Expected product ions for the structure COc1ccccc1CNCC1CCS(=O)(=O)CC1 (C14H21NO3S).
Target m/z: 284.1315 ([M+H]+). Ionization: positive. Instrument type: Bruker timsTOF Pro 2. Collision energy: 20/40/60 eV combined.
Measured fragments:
{"peaks": [[121.066, 1.00, "C8H9O+"], [91.055, 0.86, "C7H7+"], [93.071, 0.07, "C7H9+"], [284.133, 0.04, "C14H22NO3S+"]]}
